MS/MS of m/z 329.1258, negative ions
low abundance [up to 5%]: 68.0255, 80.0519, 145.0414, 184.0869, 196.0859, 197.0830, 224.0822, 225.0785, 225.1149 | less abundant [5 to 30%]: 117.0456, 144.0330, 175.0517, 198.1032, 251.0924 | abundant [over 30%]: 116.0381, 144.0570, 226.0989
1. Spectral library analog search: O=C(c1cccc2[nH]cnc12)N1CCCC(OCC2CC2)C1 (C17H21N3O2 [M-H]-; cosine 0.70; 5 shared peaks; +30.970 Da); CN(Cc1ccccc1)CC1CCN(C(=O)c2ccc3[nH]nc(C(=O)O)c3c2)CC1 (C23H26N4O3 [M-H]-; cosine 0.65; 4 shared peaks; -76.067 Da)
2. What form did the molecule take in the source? [M-H]-
3. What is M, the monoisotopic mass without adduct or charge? 330.1328
4. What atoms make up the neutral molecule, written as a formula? C16H18N4O4
5. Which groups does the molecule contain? carboxylic acid; amide; methoxy; benzene ring; pyrrolidine
6. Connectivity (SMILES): COCC1(C(=O)O)CCCN1C(=O)c1ccc(-n2cnnc2)cc1
7. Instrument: Bruker timsTOF Pro 2
8. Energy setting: 40 eV
9. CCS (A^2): 179.0
